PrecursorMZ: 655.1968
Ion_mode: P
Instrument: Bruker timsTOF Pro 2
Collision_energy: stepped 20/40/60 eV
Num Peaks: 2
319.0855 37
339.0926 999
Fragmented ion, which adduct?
[2M+Na]+
Determine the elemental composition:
C14H15F3N2O3
